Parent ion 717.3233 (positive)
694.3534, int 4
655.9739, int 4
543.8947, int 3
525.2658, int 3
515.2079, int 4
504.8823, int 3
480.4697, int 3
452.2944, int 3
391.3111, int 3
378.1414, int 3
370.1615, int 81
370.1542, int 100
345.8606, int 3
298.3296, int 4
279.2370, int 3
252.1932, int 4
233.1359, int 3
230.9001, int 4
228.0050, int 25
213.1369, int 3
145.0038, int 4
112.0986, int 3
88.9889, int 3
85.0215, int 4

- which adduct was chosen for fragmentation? [2M+Na]+
- Deduce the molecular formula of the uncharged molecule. C18H25N3O2S
- Elemental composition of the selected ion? C36H50N6NaO4S2+
- Main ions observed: 112.0986 C6H12N2+
- Hydrogen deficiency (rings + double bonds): 8
- Elucidated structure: C(=O)(Cc1nc(-c2ccsc2)oc1C)N(C)C1CCN(CC)CC1
- Instrument: Bruker timsTOF Pro 2
- Energy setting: 60 eV
- CCS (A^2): 270.2
